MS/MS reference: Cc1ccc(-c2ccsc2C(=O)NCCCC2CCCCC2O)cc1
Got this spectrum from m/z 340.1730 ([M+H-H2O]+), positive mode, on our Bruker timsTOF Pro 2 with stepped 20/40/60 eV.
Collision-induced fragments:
above 30% of base peak | 173.0422 [C11H9S+] 201.0374 [C12H9OS+]
5-30% | 81.0694 [C6H9+] 129.0703 203.0342 340.1726 [C21H26NOS+]
below 5% | 128.0620 172.0341 [C11H8S+]
